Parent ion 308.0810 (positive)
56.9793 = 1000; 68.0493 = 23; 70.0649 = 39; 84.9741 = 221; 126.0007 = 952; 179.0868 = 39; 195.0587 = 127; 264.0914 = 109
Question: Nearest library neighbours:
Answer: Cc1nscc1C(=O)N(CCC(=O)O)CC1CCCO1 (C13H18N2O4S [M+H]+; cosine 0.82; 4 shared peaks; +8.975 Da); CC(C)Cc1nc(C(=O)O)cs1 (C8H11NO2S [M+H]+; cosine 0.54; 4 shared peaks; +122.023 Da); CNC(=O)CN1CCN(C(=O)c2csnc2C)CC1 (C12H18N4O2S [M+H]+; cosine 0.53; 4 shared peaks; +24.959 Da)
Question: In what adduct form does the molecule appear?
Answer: [M+H]+
Question: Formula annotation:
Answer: C12H13N5O3S
Question: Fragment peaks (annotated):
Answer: 264.0914 C11H14N5OS+; 195.0587 C9H11N2OS+; 126.0007 C5H4NOS+
Question: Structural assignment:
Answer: Cc1nscc1C(=O)N1CCC(n2cc(C(=O)O)nn2)C1
Question: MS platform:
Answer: Orbitrap ID-X, MSn scans merged into one pseudo-MS2
Question: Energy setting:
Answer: NCE 15/20/40/60 merged
